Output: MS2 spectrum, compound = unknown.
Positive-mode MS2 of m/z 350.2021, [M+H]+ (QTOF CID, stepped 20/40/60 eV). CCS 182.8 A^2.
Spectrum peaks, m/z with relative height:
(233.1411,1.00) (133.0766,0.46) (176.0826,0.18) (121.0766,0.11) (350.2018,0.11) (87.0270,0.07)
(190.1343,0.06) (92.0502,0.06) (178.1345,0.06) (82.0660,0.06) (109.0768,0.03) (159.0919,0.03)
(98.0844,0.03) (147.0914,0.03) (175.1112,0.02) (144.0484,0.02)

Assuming [M+H]+, subtracting the adduct gives 350.2021 - 1.0073 = 349.1948 Da for the neutral.
The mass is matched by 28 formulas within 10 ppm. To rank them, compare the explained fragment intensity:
C17H27N5OS +3.4 ppm, 100%
C12H22F3N9 -0.6 ppm, 96%
C14H23N9O2 -7.6 ppm, 96%
C19H28ClN3O +7.8 ppm, 96%
With C17H27N5OS, the peak at m/z 87.0270 becomes C4H7S+; with C12H22F3N9 it stays unassigned.
Highest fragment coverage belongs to C17H27N5OS, which deviates by +3.4 ppm and has RDBE 7.
Main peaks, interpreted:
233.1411 C12H17N4O+, loss of C5H11NS
190.1343 C11H16N3+, loss of C6H12N2OS
178.1345 C10H16N3+, loss of C7H12N2OS
176.0826 C9H10N3O+, loss of C8H18N2S
133.0766 C8H9N2+, loss of C9H19N3OS
121.0766 C7H9N2+, loss of C10H19N3OS
92.0502 C6H6N+, loss of C11H22N4OS
87.0270 C4H7S+, loss of C13H21N5O
82.0660 C5H8N+, loss of C12H20N4OS
Substructures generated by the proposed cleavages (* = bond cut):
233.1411 *C(=O)NCc1cccnc1N1CCN(C)CC1
190.1343 *Cc1cccnc1N1CCN(C)CC1
178.1345 *c1cccnc1N1CCN(C)CC1
92.0502 *Cc1cccnc1*
What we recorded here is 3-methyl-1-{[2-(4-methylpiperazin-1-yl)pyridin-3-yl]methyl}-3-(thiolan-3-yl)urea, with formula C17H27N5OS and SMILES CN1CCN(c2ncccc2CNC(=O)N(C)C2CCSC2)CC1.
